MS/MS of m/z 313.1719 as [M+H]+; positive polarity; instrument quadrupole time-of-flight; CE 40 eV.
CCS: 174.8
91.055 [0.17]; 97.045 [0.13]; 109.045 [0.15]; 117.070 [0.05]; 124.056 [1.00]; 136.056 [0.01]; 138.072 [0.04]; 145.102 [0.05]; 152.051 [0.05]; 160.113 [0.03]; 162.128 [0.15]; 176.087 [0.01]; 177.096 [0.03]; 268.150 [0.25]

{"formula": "C19H21FN2O", "fragments": "268.150 C18H19FN+; 124.056 C7H7FN+; 91.055 C7H7+", "diagnostic_ions": "109.045 = fluorobenzyl, 91.055 = benzyl/tropylium", "groups": "amide, tertiary amine, benzene ring, piperidine, aryl fluoride", "smiles": "NC(=O)C(c1ccc(F)cc1)N1CCCC(c2ccccc2)C1", "name": "2-(4-fluorophenyl)-2-(3-phenylpiperidin-1-yl)acetamide"}
